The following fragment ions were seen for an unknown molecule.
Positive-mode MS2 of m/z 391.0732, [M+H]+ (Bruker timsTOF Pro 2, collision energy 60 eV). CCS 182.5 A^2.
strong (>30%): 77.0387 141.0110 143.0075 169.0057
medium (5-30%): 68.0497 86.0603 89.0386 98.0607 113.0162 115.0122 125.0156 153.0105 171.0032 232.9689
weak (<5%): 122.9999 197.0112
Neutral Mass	390.0652
Formula	C15H19ClN2O6S
Groups	carboxylic acid, amide, sulfonamide, benzene ring, morpholine, aryl chloride
Smiles	CC(=O)NCC1CN(S(=O)(=O)c2cc(C(=O)O)cc(C)c2Cl)CCO1
Name	4-chloro-3-{[2-(acetamidomethyl)morpholin-4-yl]sulfonyl}-5-methylbenzoic acid
